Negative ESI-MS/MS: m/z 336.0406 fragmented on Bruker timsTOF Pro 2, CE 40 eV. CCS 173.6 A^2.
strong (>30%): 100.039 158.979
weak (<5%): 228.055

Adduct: [M+HCOO]-
Formula: C12H15Cl2NO3
Precursor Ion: C13H16Cl2NO5-
Fragments: 158.979 C7H5Cl2-, 100.039 C4H6NO2-
Name: 2-(2,3-dichlorophenyl)-N-(1,3-dihydroxy-2-methylpropan-2-yl)acetamide
Smiles: CC(CO)(CO)NC(=O)Cc1cccc(Cl)c1Cl
